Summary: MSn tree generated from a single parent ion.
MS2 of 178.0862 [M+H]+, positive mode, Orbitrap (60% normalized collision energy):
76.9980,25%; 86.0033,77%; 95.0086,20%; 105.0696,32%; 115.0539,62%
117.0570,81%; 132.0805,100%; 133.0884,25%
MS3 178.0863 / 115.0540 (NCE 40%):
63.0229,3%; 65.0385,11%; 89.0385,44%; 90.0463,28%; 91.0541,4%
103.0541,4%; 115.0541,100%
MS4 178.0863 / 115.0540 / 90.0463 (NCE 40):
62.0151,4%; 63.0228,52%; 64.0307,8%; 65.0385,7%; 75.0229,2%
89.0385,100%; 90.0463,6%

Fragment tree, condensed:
C10H12NO2+, minus CH5NO2 gives C9H7+, minus C2H gives C7H6+
{"formula": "C10H11NO2", "smiles": "c1(CC(=O)O)ccc2c(c1)NCC2"}
